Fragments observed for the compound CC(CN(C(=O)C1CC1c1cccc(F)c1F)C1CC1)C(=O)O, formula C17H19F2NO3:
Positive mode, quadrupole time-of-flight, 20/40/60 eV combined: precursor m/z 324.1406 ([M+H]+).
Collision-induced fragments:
Mass: 324.1414; 306.1308; 250.1046; 191.0421; 181.0469; 180.0392; 163.0363; 161.0406; 153.0520; 151.0363; 144.1026; 143.0300; 133.0457; 127.0363; 126.0922; 98.0976; 70.0664
int: 3; 36; 19; 9; 100; 3; 58; 6; 35; 12; 31; 10; 47; 26; 16; 3; 3
assignment: C17H20F2NO3+; C17H18F2NO2+; C14H14F2NO+; -; C10H7F2O+; C10H6F2O+; C10H5F2+; -; C9H7F2+; C9H5F2+; C7H14NO2+; -; -; C7H5F2+; C7H12NO+; C6H12N+; C4H8N+
Collision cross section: 172.4
